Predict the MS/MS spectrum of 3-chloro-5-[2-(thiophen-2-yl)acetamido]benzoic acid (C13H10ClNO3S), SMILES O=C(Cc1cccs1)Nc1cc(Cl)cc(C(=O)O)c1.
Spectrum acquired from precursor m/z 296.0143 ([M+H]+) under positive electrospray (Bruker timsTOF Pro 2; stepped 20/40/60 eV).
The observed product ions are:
peak_mz	RelativeIntensity	label
93.0582	10	C6H7N+
97.0117	100	C5H5S+
99.0008	15
99.0273	42	C5H7S+
123.9958	6	C6H3ClN+
126.0112	6	C6H5ClN+
128.0270	4	C6H7ClN+
151.9905	3	C7H3ClNO+
154.0060	10	C7H5ClNO+
154.9902	5	C7H4ClO2+
170.0008	13	C7H5ClNO2+
172.0169	12	C7H7ClNO2+
179.9857	7	C8H3ClNO2+
197.9963	9	C8H5ClNO3+
278.0046	64	C13H9ClNO2S+
296.0151	45	C13H11ClNO3S+
